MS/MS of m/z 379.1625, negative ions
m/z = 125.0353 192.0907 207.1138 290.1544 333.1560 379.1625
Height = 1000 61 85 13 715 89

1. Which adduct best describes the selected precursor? [M+HCOO]-
2. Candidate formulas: C16H22N4O4 (+0.6 ppm), C11H25F3N4O2S (-2.2 ppm), C18H29Cl2F (+3.8 ppm), C14H27FN4S2 (-5.4 ppm), C16H22F4N2O (-7.6 ppm); 33 CHNOPSFCl formulas within 10 ppm
3. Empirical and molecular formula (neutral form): C16H22N4O4
4. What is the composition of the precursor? C17H23N4O6-
5. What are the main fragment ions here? 333.1560 C16H21N4O4-; 207.1138 C11H15N2O2-; 192.0907 C10H12N2O2-; 125.0353 C5H5N2O2-
6. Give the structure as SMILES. Cc1cc(C(=O)N2CCN(C(=O)C3(NC(N)=O)CC3)CC2)c(C)o1
7. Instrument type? Bruker timsTOF Pro 2
8. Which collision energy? stepped 20/40/60 eV
9. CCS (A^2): 190.9
